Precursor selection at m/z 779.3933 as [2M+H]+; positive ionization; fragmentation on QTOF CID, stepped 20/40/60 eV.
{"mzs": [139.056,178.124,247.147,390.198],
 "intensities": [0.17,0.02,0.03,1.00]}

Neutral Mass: 389.1915
Formula: C21H25F2N3O2
Smiles: O(C)c1ccc(CNCCC(=O)N2CCN(c3ccc(F)cc3)CC2)cc1F
